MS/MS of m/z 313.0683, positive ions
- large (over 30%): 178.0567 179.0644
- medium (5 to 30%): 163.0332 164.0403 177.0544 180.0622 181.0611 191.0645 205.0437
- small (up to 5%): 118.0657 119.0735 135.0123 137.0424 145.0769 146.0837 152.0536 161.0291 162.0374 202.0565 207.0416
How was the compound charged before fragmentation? [M+H]+
What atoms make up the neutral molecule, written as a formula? C13H16N2O3S2
Notes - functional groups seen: amide, sulfone, benzene ring, thiazole
Suggested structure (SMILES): C(C)S(=O)(=O)CC(=O)Nc1nc2c(C)ccc(C)c2s1
Instrument: Bruker timsTOF Pro 2
Energy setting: 40 eV
CCS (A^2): 168.1
